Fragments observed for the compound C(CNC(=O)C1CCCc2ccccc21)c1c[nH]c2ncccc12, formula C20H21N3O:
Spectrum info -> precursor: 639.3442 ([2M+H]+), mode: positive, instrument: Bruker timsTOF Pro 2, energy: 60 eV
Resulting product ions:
Dominant, 30-100%: m/z 131.0864 [C10H11+]	145.0781 [C9H9N2+]	162.1017	320.1773 [C20H22N3O+]
Intermediate, 5-30%: m/z 116.0649 [C9H8+]	145.0889 [C10H11N+]	162.1071
Ion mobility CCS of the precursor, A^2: 245.0
